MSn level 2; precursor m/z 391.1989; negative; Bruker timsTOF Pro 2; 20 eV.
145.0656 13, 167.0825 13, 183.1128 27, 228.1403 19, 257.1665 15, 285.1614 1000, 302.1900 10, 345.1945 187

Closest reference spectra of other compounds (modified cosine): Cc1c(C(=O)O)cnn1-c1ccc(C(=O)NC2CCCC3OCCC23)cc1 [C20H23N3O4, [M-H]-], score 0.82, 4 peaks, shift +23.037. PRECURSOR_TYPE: [M+HCOO]-. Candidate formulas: C10H28ClFN8O2 (-0.2 ppm), C9H28FN8O3P (+0.3 ppm), C18H26N4O3 (+0.6 ppm), C13H24F2N8O (-9.9 ppm); 28 CHNOPSFCl formulas within 10 ppm. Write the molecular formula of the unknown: C18H26N4O3. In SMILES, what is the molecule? CNC(=O)C1CCCCN1C(=O)CC(NC(N)=O)c1ccccc1C.
